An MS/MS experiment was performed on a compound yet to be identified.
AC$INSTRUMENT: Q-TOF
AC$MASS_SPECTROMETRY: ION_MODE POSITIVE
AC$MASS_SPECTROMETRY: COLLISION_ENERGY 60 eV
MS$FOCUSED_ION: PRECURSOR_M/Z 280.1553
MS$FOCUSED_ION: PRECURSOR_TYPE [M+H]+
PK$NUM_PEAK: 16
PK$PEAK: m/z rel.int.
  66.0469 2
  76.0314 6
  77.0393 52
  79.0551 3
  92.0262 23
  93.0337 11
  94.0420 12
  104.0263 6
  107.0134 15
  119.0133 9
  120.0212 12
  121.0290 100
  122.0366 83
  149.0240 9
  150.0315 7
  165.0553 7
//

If [M+H]+ is correct, the neutral compound is 280.1553 - 1.0073 = 279.1480 Da.
Only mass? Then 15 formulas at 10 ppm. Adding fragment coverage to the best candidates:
C15H21NO4 +3.5 ppm, 100%
C13H18FN5O -5.4 ppm, 32%
C8H18FN7O3 +9.0 ppm, 45%
C10H19F2N5O2 -9.5 ppm, 41%
We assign C15H21NO4, which fits the MS/MS peaks best (+3.5 ppm; RDBE = 6).
With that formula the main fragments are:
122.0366 C7H6O2+, loss of C8H16NO2
121.0290 C7H5O2+, loss of C8H17NO2
120.0212 C7H4O2+, loss of C8H18NO2
107.0134 C6H3O2+, loss of C9H19NO2
94.0420 C6H6O+, loss of C9H16NO3
92.0262 C6H4O+, loss of C9H18NO3
77.0393 C6H5+, loss of C9H17NO4; phenyl
Spectrum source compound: COc1cccc(C(=O)N2CCOCC(C)C2)c1OC, C15H21NO4.
